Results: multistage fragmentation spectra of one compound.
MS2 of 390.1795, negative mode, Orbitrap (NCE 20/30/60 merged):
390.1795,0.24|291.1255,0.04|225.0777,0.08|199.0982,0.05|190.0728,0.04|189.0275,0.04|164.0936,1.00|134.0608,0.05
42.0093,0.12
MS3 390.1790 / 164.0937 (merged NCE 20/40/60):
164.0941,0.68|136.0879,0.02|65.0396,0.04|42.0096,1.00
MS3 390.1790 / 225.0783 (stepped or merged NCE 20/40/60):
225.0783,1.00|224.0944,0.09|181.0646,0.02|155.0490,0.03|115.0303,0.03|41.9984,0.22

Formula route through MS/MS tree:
C19H20N9O-, minus C12H10N4O gives C7H10N5-
C19H20N9O-, minus C7H11N5 gives C12H9N4O-
{"adduct": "[M-H]-", "formula": "C19H21N9O", "smiles": "C1CC1c1nc(-c2cccc(NC(=O)C3=C(C)N(C)c4nnnn4C3C)c2)n[nH]1"}
